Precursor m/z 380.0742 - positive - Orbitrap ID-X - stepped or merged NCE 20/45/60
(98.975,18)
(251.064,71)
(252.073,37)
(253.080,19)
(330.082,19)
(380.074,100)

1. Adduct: [M+H-H2O]+
2. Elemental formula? C19H16ClN5OS
3. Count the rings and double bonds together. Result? 14
4. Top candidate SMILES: CC(O)(C#Cc1ccc2c(c1)N(c1nc(N)ncc1Cl)CC2)c1nccs1
